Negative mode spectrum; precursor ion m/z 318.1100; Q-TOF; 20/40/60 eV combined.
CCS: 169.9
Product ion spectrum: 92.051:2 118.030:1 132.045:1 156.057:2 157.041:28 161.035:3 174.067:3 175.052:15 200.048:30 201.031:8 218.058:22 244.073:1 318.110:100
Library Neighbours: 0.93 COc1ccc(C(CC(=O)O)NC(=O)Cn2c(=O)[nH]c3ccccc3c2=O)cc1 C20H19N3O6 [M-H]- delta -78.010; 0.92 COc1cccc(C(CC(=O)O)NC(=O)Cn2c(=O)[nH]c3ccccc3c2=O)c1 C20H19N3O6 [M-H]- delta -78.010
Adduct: [M-H]-
Neutral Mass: 319.1168
Formula: C15H17N3O5
Fragments: 218.058 C10H8N3O3-; 200.048 C10H6N3O2-; 157.041 C9H5N2O-
Smiles: COC(=O)CC(C)NC(=O)Cn1c(=O)[nH]c2ccccc2c1=O
Name: methyl 3-[2-(2,4-dioxo-1,2,3,4-tetrahydroquinazolin-3-yl)acetamido]butanoate
